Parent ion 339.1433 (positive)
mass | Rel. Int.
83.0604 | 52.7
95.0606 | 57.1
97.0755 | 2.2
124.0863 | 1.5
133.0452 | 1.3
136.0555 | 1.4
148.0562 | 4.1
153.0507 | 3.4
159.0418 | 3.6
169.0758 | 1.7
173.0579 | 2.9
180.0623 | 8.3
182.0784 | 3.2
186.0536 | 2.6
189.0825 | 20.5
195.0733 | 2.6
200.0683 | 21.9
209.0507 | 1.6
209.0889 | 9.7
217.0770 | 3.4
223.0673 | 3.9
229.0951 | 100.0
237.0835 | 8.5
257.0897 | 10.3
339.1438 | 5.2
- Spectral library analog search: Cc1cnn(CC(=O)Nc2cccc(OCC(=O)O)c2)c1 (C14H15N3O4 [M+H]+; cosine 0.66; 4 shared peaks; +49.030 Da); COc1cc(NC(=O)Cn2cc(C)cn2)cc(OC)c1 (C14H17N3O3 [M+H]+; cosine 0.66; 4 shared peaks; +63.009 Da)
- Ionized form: [M+H]+
- Neutral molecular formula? C16H17F3N4O
- Connectivity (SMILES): Cn1cncc1CN1CCNC(=O)C1c1ccccc1C(F)(F)F
- Name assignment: 4-[(1-methyl-1H-imidazol-5-yl)methyl]-3-[2-(trifluoromethyl)phenyl]piperazin-2-one
- MS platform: Bruker timsTOF Pro 2
- Which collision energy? 40 eV
- CCS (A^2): 170.3
